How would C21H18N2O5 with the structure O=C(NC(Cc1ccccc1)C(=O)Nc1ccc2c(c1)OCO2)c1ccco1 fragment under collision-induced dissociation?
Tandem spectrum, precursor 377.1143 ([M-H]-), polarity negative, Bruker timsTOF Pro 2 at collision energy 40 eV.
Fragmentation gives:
mz,intensity,formula
107.038,58,C6H5NO-
134.025,75,C7H4NO2-
191.046,36,C9H7N2O3-
220.077,34,C15H10NO-
236.072,28,C15H10NO2-
237.080,100,
238.086,62,C15H12NO2-
266.083,64,C16H12NO3-
